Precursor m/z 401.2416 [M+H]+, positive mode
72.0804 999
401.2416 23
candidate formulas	C19H28N8O2 (+2.0 ppm), C18H33ClN6O2 (-2.6 ppm), C24H30F2N2O (+4.3 ppm); 29 CHNOPSFCl formulas within 5 ppm
formula	C19H28N8O2
fragments	72.0804 C4H10N+
rdbe	10
smiles	CCCCNc1nc(N)c2[nH]c(=O)n(Cc3ccc(OCCN(C)C)nc3)c2n1
instrument	Orbitrap ID-X
collision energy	NCE 15
